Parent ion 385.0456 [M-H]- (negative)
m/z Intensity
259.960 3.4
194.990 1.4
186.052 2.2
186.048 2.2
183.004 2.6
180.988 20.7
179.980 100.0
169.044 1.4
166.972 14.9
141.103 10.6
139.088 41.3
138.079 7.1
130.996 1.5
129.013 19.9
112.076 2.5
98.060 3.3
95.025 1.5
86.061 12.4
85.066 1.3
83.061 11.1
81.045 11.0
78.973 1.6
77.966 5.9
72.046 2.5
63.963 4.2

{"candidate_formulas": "C16H19ClN2O3S2 (+0.8 ppm), C11H8F2N8O6 (-1.6 ppm), C16H14Cl2F2N4O (+4.2 ppm), C8H18Cl2F2N6O3S (+5.8 ppm); 228 CHNOPSFCl formulas within 10 ppm", "formula": "C16H19ClN2O3S2", "precursor_ion": "C16H18ClN2O3S2-", "rdbe": "8", "smiles": "CCC(=O)N1CCC(NS(=O)(=O)c2c(C)sc3ccc(Cl)cc23)C1", "instrument": "Bruker timsTOF Pro 2", "collision_energy": "60 eV", "ccs": "186.7"}
